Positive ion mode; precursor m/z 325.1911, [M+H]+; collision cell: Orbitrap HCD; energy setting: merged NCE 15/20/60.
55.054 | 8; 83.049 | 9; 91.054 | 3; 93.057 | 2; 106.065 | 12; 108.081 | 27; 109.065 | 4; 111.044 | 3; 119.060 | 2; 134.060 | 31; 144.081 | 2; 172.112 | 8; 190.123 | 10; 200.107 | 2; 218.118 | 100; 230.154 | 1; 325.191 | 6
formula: C20H24N2O2
groups: amide; benzene ring
smiles: Cc1cccc(NC(=O)CCCCC(=O)Nc2cccc(C)c2)c1
